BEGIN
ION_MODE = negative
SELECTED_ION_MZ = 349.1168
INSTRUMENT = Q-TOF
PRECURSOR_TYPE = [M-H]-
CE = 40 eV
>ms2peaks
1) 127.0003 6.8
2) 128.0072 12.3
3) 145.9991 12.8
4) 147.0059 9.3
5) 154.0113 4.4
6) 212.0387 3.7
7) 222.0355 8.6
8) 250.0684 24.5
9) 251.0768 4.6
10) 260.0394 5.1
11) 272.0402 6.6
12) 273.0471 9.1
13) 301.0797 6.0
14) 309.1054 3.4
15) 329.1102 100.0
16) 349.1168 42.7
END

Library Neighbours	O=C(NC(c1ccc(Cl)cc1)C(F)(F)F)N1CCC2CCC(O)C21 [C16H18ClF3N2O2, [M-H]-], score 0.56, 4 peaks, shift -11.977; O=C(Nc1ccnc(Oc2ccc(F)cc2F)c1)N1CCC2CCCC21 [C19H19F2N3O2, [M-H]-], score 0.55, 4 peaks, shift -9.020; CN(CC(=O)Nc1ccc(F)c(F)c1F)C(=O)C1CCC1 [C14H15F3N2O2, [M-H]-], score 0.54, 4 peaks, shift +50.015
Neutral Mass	350.1242
Candidate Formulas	C18H17F3N2O2 (-0.4 ppm), C15H27ClN2OS2 (-3.6 ppm), C14H26Cl2F2O3 (+3.9 ppm), C17H25Cl2FO2 (+7.2 ppm); 85 CHNOPSFCl formulas within 10 ppm
Formula	C18H17F3N2O2
Neutral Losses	FH (hydrogen fluoride) to 329.1102
Smiles	O=C(c1cc(F)c(F)c(O)c1F)N1CCCCCC1c1ccncc1
